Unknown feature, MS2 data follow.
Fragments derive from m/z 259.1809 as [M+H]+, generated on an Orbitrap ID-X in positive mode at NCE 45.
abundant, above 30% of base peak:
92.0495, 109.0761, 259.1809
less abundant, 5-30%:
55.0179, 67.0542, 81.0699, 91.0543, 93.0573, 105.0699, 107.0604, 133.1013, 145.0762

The [M+H]+ assignment implies a neutral mass of 259.1809 - 1.0073 = 258.1736 Da.
Only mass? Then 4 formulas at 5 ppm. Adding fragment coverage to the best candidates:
C16H22N2O +1.6 ppm, 100%
C13H23FN2O2 -2.8 ppm, 59%
C6H20F2N8O +3.1 ppm, 20%
C14H27O2P -4.8 ppm, 22%
Selected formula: C16H22N2O (error +1.6 ppm, RDBE 7).
Reading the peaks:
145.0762 C9H9N2+, loss of C7H14O
109.0761 C6H9N2+, loss of C10H14O
107.0604 C6H7N2+, loss of C10H16O
93.0573 C6H7N+, loss of C10H16NO
92.0495 C6H6N+, loss of C10H17NO
91.0543 C7H7+, loss of C9H16N2O
81.0699 C6H9+, loss of C10H14N2O
67.0542 C5H7+, loss of C11H16N2O
55.0179 C3H3O+, loss of C13H20N2
Fragment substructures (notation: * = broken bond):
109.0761 *NCc1cccnc1
107.0604 *NCc1cccnc1
93.0573 *Cc1cccnc1
92.0495 *Cc1cccnc1
So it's O=C(NCc1cccnc1)C1CC1C1CCCCC1, which fits C16H22N2O.
